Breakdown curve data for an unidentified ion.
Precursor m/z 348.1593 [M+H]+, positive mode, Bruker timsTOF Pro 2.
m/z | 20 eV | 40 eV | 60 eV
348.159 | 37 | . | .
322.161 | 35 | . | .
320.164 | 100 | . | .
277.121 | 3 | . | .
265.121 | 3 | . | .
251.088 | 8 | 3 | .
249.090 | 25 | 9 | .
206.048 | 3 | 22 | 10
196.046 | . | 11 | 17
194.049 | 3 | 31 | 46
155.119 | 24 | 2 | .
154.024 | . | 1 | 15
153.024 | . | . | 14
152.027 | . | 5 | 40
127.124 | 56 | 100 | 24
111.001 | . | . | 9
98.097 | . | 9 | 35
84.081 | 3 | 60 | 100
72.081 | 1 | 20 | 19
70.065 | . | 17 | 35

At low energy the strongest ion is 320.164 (C16H23ClN5+), but at high energy 84.081 (C5H10N+) outgrows it.
fragments	320.164 C16H23ClN5+, 249.090 C12H14ClN4+, 206.048 C10H9ClN3+, 194.049 C9H9ClN3+, 155.119 C8H15N2O+, 127.124 C7H15N2+, 98.097 C6H12N+, 84.081 C5H10N+
formula	C17H22ClN5O
smiles	Clc1ccc(-c2nnc(CN3CCCNC(=O)C3CC)n2C)cc1
